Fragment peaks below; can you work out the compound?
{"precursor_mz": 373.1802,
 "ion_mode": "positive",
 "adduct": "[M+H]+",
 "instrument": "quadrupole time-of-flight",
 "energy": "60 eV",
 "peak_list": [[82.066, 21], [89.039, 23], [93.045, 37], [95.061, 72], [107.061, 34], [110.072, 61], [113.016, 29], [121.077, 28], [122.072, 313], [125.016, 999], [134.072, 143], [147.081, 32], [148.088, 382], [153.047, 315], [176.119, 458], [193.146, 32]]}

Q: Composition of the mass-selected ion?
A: C20H26ClN4O+
Q: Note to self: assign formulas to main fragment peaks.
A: 153.047 C9H10Cl+, 148.088 C8H10N3+, 125.016 C7H6Cl+
Q: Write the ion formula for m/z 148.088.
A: C8H10N3+
Q: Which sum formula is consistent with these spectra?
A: C20H25ClN4O
Q: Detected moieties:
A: amide, aniline nitrogen, benzene ring, piperidine, aryl chloride
Q: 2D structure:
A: Cc1ccc(N2CCCC(NC(=O)C(C)(C)c3cccc(Cl)c3)C2)nn1
